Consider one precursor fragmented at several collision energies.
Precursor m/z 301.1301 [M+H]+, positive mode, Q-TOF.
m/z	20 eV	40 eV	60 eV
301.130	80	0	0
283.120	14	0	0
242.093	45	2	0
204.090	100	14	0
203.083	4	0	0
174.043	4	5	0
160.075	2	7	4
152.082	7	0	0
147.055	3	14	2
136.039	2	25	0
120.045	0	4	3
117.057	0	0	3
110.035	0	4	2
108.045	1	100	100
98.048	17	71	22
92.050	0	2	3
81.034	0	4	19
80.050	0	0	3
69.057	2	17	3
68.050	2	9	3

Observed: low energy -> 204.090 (C11H12N2O2+) base peak; high energy -> 108.045 (C6H6NO+) base peak.
Q: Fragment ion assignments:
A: 283.120 C15H15N4O2+, 242.093 C13H12N3O2+, 204.090 C11H12N2O2+, 147.055 C8H7N2O+, 136.039 C7H6NO2+, 108.045 C6H6NO+, 98.048 C4H6N2O+, 81.034 C5H5O+
Q: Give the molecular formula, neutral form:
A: C15H16N4O3
Q: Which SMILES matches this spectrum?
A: Cc1nnc(COc2ccc(NC(=O)C(C)(C)C#N)cc2)o1
Q: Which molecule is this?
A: 2-cyano-2,2-dimethyl-N-{4-[(5-methyl-1,3,4-oxadiazol-2-yl)methoxy]phenyl}acetamide
